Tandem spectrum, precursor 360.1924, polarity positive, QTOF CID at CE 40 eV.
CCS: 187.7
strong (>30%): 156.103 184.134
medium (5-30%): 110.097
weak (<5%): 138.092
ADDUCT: [M+H]+
FORMULA: C19H25N3O4
RDBE: 9
NAME: ethyl 1-[1-oxo-1-(3-oxo-1,2,3,4-tetrahydroquinoxalin-1-yl)propan-2-yl]piperidine-3-carboxylate
SMILES: CCOC(=O)C1CCCN(C(C)C(=O)N2CC(=O)Nc3ccccc32)C1
